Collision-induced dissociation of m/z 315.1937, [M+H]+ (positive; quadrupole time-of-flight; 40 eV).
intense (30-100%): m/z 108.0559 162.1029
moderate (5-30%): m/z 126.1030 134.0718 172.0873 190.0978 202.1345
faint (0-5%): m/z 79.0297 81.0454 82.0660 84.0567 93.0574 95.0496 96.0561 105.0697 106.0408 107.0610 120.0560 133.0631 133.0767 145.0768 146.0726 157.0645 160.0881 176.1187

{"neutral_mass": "314.1855", "formula": "C16H22N6O", "smiles": "CCCc1cc(NC(=O)C2CCN(c3cnccn3)CC2)n[nH]1"}
